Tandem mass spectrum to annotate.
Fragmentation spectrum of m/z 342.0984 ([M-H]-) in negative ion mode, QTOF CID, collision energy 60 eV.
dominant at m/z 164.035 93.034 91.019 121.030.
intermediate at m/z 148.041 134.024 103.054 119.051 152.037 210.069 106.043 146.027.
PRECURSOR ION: C18H16NO6-
FRAGMENTS: 164.035 C8H6NO3-; 148.041 C8H6NO2-; 121.030 C7H5O2-; 93.034 C6H5O-; 91.019 C6H3O-
FORMULA: C18H17NO6
GROUPS: carboxylic acid, amide, benzene ring
SMILES: O=C(O)COc1ccc(CCNC(=O)c2ccc3c(c2)OCO3)cc1
